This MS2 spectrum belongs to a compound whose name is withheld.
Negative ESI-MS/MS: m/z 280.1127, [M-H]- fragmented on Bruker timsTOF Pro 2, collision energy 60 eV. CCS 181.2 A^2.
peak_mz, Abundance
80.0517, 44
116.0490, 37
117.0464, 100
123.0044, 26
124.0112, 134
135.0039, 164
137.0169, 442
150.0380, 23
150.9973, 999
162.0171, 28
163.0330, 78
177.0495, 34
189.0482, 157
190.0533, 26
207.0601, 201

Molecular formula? C13H19N3O2S
SMILES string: CCSc1ccc(NC(=O)N2CCCC(O)C2)cn1
